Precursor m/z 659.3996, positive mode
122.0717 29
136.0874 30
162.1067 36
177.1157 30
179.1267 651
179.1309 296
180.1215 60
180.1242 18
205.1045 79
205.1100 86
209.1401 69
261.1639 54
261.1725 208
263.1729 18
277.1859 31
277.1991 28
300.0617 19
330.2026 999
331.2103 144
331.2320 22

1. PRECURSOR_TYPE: [2M+H]+
2. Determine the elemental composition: C16H23N7O
3. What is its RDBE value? 9
4. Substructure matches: amide
5. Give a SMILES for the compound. CC(C)C(C(=O)N1CCCN(c2cccnn2)CC1)n1cncn1
6. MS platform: Bruker timsTOF Pro 2
7. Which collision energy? 60 eV
8. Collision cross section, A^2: 244.6
